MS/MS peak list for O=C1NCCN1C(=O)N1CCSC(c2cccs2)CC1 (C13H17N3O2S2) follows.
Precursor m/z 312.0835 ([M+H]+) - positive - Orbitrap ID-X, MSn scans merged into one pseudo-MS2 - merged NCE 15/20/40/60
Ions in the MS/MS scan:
LARGE (above 30% of base peak) | 79.054, 123.026 [C7H7S+]
MEDIUM (5-30%) | 44.979 [CHS+], 51.023 [C4H3+], 77.039, 95.049, 105.045 [C6H5N2+]
SMALL (below 5%) | 53.039 [C4H5+], 97.011 [C5H5S+], 156.077 [C6H10N3O2+], 202.065 [C7H12N3O2S+]
